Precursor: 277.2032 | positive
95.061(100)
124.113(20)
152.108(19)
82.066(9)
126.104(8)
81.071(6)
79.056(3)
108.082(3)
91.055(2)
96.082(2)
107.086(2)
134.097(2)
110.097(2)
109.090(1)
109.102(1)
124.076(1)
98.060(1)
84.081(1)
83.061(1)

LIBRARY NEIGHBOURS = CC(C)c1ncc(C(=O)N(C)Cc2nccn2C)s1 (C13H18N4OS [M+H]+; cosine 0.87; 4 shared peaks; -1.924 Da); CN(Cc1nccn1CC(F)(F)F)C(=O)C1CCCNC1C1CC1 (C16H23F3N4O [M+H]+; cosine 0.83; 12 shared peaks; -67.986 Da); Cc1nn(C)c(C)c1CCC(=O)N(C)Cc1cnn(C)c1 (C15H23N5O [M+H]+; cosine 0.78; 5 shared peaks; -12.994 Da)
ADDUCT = [M+H]+
FORMULA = C15H24N4O
FRAGMENTS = 152.108 C9H14NO+; 124.113 C8H14N+; 95.061 C5H7N2+
SMILES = CN(Cc1nccn1C)C(=O)C1CCCNC1C1CC1
INSTRUMENT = Bruker timsTOF Pro 2
COLLISION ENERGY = 40 eV
CCS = 264.2
